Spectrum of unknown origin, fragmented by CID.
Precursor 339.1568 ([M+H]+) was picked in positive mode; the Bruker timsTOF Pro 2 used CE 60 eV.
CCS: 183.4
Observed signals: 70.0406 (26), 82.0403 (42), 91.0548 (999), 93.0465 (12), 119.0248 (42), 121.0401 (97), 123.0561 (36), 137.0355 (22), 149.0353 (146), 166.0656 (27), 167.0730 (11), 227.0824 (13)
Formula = C17H18N6O2
Smiles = CN(Cc1nnc[nH]1)C(=O)Nc1ccnc(OCc2ccccc2)c1
